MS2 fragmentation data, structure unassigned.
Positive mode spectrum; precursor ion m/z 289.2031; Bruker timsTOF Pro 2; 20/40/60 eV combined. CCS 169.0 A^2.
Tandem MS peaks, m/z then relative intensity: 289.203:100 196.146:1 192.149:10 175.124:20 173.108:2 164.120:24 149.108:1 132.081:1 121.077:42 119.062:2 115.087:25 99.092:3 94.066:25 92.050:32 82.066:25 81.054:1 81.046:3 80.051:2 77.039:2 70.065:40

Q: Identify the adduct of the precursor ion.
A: [M+H]+
Q: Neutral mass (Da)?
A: 288.1950
Q: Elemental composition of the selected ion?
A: C16H25N4O+
Q: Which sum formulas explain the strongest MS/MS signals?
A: 175.124 C11H15N2+, 164.120 C9H14N3+, 121.077 C7H9N2+, 115.087 C5H11N2O+, 94.066 C6H8N+, 92.050 C6H6N+, 82.066 C5H8N+, 70.065 C4H8N+
Q: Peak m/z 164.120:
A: C9H14N3+
Q: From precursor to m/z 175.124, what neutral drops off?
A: C5H10N2O
Q: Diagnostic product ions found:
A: 70.065 = pyrrolinium (proline/pyrrolidine immonium)
Q: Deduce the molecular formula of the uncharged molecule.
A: C16H24N4O
Q: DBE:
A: 7
Q: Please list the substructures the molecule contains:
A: amide, secondary amine, tertiary amine, pyridine, piperidine, pyrrolidine
Q: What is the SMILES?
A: O=C(NC1CCN(Cc2cccnc2)CC1)C1CCCN1
